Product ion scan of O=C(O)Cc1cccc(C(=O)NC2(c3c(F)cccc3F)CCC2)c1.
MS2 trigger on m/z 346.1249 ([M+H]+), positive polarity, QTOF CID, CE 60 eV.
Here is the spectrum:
<peaks>
- 163.042: 3
- 139.036: 4 "C8H5F2+"
- 134.061: 14
- 127.036: 100 "C7H5F2+"
- 119.030: 4
- 106.066: 4 "C7H8N+"
- 101.020: 2
- 91.055: 17 "C7H7+"
- 79.055: 4
- 77.040: 3
</peaks>
